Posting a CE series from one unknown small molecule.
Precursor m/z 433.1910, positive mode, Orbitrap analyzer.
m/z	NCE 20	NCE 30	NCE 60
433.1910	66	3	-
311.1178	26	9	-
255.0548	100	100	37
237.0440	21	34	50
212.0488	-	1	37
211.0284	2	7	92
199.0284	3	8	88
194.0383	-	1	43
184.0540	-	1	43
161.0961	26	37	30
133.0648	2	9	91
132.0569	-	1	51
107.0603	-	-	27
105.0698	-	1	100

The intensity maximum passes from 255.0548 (C9H11N4O3S+) at low energy to 105.0698 (C8H9+) at high energy.
adduct	[M+H]+
fragments	255.0548 C9H11N4O3S+; 237.0440 C9H9N4O2S+; 211.0284 C7H7N4O2S+; 199.0284 C6H7N4O2S+; 161.0961 C11H13O+; 133.0648 C9H9O+; 132.0569 C9H8O+; 105.0698 C8H9+
formula	C21H28N4O4S
smiles	CCc1ccc(OCC(O)Cn2c(SC(C)CC)nc3c2c(=O)[nH]c(=O)n3C)cc1
